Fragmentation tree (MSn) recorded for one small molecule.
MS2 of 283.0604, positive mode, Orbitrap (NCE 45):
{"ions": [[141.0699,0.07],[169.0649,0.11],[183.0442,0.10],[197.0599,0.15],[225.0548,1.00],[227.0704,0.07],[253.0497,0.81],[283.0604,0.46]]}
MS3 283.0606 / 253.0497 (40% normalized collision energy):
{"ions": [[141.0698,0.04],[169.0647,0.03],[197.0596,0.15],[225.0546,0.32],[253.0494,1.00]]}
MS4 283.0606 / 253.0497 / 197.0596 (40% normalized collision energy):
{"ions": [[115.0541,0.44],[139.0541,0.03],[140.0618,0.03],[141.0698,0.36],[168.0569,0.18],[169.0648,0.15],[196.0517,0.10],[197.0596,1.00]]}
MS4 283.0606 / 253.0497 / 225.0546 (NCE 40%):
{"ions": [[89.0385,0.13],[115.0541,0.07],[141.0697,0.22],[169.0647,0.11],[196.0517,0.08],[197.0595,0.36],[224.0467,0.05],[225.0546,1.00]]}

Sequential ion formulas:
C16H11O5+, minus CH2O gives C15H9O4+, minus C2O2 gives C13H9O2+
C16H11O5+, minus CH2O gives C15H9O4+, minus CO gives C14H9O3+
adduct: [M+H]+
formula: C16H10O5
class: Phenylpropanoids and polyketides / Isoflavonoids
name: Pseudobaptigenin
smiles: O=c1c(-c2ccc3c(c2)OCO3)coc2cc(O)ccc12
reported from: Trifolium pratense, Spatholobus suberectus and others
